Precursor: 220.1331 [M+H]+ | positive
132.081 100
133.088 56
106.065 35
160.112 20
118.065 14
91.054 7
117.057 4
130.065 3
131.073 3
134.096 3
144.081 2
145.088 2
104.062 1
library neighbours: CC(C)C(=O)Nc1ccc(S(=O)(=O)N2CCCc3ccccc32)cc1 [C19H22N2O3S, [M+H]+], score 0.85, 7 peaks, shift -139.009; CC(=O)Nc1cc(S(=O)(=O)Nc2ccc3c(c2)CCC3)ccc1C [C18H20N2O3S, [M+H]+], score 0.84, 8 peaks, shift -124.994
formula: C13H17NO2
diagnostic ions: 91.054 = benzyl/tropylium
smiles: CC(CC(=O)O)N1CCCc2ccccc21
instrument: Orbitrap ID-X
collision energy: NCE 60%
